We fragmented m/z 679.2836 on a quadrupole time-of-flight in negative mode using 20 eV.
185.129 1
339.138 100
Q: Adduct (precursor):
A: [2M-H]-
Q: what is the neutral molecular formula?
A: C16H24N2O4S
Q: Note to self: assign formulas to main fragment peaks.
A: 339.138 C16H23N2O4S-
Q: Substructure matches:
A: carboxylic acid; tertiary amine; sulfonamide; benzene ring; piperazine
Q: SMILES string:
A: CCCC(C(=O)O)N1CCN(S(=O)(=O)Cc2ccccc2)CC1
Q: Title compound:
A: 2-(4-phenylmethanesulfonylpiperazin-1-yl)pentanoic acid
